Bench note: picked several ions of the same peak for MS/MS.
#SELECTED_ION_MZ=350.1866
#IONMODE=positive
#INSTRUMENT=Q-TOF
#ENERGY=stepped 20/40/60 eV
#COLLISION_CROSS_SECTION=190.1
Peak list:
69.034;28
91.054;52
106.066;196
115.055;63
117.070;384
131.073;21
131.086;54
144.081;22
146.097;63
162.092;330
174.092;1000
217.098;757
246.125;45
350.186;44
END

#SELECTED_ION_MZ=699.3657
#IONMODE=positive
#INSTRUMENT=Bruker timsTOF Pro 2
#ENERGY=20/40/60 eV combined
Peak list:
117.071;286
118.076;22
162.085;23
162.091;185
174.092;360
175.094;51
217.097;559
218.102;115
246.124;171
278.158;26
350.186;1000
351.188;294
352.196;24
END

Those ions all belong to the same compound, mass 349.1793 from 350.1866 as [M+H]+, 349.1792 from 699.3657 as [2M+H]+.
- Which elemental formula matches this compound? C21H23N3O2
- Fragmentation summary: from the [M+H]+ precursor, 217.098 C12H13N2O2+; 174.092 C11H12NO+; 162.092 C10H12NO+; 117.070 C9H9+; 106.066 C7H8N+
- 2D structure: O=C1CCCN1c1ccc(CNC(=O)N2CCC2c2ccccc2)cc1
